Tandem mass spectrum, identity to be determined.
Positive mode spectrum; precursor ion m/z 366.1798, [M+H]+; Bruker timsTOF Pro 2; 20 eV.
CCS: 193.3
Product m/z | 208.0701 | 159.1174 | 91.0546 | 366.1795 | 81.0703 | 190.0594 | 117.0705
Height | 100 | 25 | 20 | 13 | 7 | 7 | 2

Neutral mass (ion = [M+H]+): 366.1798 - 1.0073 = 365.1725 Da.
Formula: C19H22F3N3O, +2.8 ppm, RDBE 9 (one of 54 candidates at 10 ppm).
The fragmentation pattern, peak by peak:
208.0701 C7H9F3N3O+, loss of C12H14
190.0594 C7H7F3N3+, loss of C12H16O
159.1174 C12H15+, loss of C7H8F3N3O
91.0546 C7H7+, loss of C12H16F3N3O; benzyl/tropylium
81.0703 C6H9+, loss of C13H14F3N3O
Cleavage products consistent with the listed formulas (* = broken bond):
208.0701 *N(C)C(=O)Cn1ccc(C(F)(F)F)n1
159.1174 *C1CCC(c2ccccc2)CC1
91.0546 *C(*)c1ccccc1
81.0703 *C1CCC(*)CC1
Verdict: N-methyl-N-(4-phenylcyclohexyl)-2-[3-(trifluoromethyl)-1H-pyrazol-1-yl]acetamide, formula C19H22F3N3O, SMILES CN(C(=O)Cn1ccc(C(F)(F)F)n1)C1CCC(c2ccccc2)CC1.
